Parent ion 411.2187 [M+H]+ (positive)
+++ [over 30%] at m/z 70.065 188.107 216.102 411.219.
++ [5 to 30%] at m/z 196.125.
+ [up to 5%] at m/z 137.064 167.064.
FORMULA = C23H27FN4O2
FRAGMENTS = 216.102 C13H14NO2+, 188.107 C12H14NO+, 70.065 C4H8N+
SMILES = O=C(C1CCCN1C(=O)Cc1ccccc1)N1CCCN(c2ncccc2F)CC1
INSTRUMENT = Orbitrap ID-X
COLLISION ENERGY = NCE 20
